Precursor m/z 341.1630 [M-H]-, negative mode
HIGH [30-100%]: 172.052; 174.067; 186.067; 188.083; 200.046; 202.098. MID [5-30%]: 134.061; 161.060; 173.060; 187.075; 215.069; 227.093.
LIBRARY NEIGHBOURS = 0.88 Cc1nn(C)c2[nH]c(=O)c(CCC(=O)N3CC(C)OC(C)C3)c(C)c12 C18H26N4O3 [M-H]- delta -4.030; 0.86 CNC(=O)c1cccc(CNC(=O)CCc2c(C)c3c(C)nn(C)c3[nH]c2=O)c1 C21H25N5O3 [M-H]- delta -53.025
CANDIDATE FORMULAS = C11H22N10OS (+1.2 ppm), C15H31FO3S2 (+1.2 ppm), C18H22N4O3 (+3.2 ppm), C14H28ClFN2O4 (-5.5 ppm), C15H26N4O3S (-6.7 ppm); 45 CHNOPSFCl formulas within 10 ppm
FORMULA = C18H22N4O3
PRECURSOR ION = C18H21N4O3-
FRAGMENTS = 227.093 C12H11N4O-; 202.098 C11H12N3O-; 188.083 C10H10N3O-; 186.067 C10H8N3O-; 174.067 C9H8N3O-; 172.052 C9H6N3O-; 134.061 C8H8NO-
SMILES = Cc1nn(C)c2[nH]c(=O)c(CCC(=O)NCCc3ccco3)c(C)c12
INSTRUMENT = Bruker timsTOF Pro 2
COLLISION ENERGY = 60 eV
CCS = 184.1
